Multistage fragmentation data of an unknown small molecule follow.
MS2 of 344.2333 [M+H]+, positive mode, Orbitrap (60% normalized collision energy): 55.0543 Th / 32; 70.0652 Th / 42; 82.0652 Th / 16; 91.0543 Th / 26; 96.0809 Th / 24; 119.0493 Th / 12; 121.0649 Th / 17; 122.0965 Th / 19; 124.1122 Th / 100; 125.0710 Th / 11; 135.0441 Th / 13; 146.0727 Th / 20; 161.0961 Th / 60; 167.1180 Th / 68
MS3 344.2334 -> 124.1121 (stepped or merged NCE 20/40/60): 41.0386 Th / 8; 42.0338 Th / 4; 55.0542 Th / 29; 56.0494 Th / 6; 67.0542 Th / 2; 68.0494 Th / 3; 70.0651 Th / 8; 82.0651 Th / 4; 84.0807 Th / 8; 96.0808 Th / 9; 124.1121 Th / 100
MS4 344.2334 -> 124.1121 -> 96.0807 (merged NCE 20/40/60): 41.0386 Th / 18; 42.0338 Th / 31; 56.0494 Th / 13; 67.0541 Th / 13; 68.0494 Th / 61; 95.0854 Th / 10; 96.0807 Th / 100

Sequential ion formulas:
C20H30N3O2+ -(C12H16N2O2)-> C8H14N+ -(C2H4)-> C6H10N+
{"formula": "C20H29N3O2", "smiles": "COc1ccc(C2CCN(C(=O)NC3CCN(C4CC4)CC3)C2)cc1"}
